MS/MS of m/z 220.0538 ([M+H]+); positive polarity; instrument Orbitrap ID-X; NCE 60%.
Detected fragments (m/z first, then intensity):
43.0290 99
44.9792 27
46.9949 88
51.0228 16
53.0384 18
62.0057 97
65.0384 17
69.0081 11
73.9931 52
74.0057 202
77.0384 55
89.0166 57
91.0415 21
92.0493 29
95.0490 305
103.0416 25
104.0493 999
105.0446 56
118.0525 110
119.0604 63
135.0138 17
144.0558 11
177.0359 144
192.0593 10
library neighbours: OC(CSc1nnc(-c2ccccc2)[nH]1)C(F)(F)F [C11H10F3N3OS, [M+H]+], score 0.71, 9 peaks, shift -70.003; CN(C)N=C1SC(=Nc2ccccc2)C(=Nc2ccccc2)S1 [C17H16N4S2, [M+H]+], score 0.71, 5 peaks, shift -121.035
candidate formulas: C10H9N3OS (-0.5 ppm), C9H11ClFNO2 (+1.3 ppm), C8H11FNO3P (+2.1 ppm), C6H12ClF2NO3 (-3.9 ppm), C7H7F2N3O3 (+4.5 ppm); 6 CHNOPSFCl formulas within 5 ppm
formula: C10H9N3OS
fragments: 77.0384 C6H5+; 46.9949 CH3S+
smiles: CSc1nc(=O)c(-c2ccccc2)n[nH]1
